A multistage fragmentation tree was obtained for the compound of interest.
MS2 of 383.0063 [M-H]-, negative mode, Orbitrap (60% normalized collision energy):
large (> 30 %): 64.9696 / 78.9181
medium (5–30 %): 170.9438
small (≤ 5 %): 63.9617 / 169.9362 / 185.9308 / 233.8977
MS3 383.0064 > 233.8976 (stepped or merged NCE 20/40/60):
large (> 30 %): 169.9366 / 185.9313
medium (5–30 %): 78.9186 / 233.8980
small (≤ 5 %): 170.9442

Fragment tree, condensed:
C15H16BrN2O3S- -(C9H13N2)-> C6H3BrO3S-
formula: C15H17BrN2O3S
smiles: c1cc(S(=O)(=O)NCc2ccncc2)cc(OCCC)c1Br
